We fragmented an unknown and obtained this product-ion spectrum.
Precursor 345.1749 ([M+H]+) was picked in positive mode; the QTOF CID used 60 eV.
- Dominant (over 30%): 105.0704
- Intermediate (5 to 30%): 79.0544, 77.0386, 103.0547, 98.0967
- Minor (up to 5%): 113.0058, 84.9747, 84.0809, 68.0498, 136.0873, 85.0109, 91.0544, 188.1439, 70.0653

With [M+H]+ as the ion type, we get M = 345.1749 - 1.0073 = 344.1676.
A 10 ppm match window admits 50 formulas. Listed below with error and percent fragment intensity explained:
C18H24N4OS +1.6 ppm, 100%
C15H25FN4O2S -1.7 ppm, 100%
C16H29N2O2PS -3.2 ppm, 100%
C17H29ClN2OS -3.7 ppm, 100%
Equal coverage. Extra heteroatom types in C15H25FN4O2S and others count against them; C18H24N4OS stands (+1.6 ppm, RDBE 9).
Fragment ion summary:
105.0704 C8H9+, loss of C10H16N4OS
103.0547 C8H7+, loss of C10H18N4OS
98.0967 C6H12N+, loss of C12H13N3OS
84.0809 C5H10N+, loss of C13H15N3OS; tetrahydropyridinium (piperidine type)
79.0544 C6H7+, loss of C12H18N4OS
77.0386 C6H5+, loss of C12H20N4OS; phenyl
68.0498 C4H6N+, loss of C14H19N3OS
Proposed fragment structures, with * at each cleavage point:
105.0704 *CCc1ccccc1
103.0547 *CCc1ccccc1
98.0967 *CN1CCC(*)CC1
84.0809 *C1CCN(*)CC1
Solution: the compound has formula C18H24N4OS and SMILES c1ccc(CCN2CCC(NC(=O)c3snnc3CC)CC2)cc1.
